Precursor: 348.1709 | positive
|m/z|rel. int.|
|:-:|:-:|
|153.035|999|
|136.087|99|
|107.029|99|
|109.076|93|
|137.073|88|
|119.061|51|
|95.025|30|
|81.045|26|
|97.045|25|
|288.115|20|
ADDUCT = [M+H]+
NEUTRAL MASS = 347.1645
CANDIDATE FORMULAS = C18H22FN3O3 (-2.6 ppm), C20H26ClNO2 (-4.6 ppm), C13H26ClN7S (-6.5 ppm), C9H18F5N9 (+8.9 ppm), C10H27Cl2N7O2 (+9.5 ppm); 52 CHNOPSFCl formulas within 10 ppm
FORMULA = C18H22FN3O3
FRAGMENTS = 153.035 C8H6FO2+, 136.087 C7H10N3+, 119.061 C7H7N2+, 109.076 C6H9N2+, 107.029 C7H4F+
RDBE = 9
SMILES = CC(C)n1nccc1C1OCCC1NC(=O)c1ccc(CO)c(F)c1
INSTRUMENT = Bruker timsTOF Pro 2
COLLISION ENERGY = 40 eV
CCS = 186.8
